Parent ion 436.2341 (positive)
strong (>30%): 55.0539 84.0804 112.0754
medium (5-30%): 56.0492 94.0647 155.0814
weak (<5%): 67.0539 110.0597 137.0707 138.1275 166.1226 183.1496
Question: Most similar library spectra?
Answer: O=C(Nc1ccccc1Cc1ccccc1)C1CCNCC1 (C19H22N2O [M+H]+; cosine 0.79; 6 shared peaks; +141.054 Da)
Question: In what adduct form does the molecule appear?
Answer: [M+H]+
Question: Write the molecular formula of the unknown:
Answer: C24H29N5O3
Question: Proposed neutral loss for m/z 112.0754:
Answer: C18H20N4O2
Question: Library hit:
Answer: N3-(CYCLOPROPYLMETHYL)-N1-{4-[(PHENYLCARBAMOYL)AMINO]PHENYL}PIPERIDINE-1,3-DICARBOXAMIDE
Question: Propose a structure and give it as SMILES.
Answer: O=C(Nc1ccccc1)Nc1ccc(NC(=O)N2CCCC(C(=O)NCC3CC3)C2)cc1
Question: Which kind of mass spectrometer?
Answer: Orbitrap ID-X
Question: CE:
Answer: 60% (normalized)
